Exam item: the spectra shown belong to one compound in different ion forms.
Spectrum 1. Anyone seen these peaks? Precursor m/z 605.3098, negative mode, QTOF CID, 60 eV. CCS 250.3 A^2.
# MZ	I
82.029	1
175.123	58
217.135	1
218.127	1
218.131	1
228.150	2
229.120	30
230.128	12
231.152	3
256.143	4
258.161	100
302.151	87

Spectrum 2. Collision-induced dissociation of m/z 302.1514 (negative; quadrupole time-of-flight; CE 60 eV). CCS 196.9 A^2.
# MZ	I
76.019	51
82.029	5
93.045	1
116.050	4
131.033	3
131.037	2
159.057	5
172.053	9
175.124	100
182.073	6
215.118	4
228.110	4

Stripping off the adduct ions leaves 303.1585 from 605.3098 as [2M-H]-, 303.1587 from 302.1514 as [M-H]-.
{"formula": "C16H21N3O3", "fragments": "from the [2M-H]- precursor, 302.151 C16H20N3O3-, 258.161 C15H20N3O-, 230.128 C13H16N3O-, 175.123 C11H15N2-", "smiles": "O=C(NC1(C(=O)O)CC1)c1ccc(N2CCCCCC2)nc1"}
